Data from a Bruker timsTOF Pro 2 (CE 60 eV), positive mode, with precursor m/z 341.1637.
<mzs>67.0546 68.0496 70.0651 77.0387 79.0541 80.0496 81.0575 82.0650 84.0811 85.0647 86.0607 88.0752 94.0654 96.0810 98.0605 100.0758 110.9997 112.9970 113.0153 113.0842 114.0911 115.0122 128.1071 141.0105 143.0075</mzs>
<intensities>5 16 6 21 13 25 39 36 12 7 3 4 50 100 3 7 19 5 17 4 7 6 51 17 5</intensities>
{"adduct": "[M+H]+", "formula": "C17H25ClN2O3", "smiles": "COC1CC(CN(C)C(=O)CCOc2ccccc2Cl)N(C)C1"}
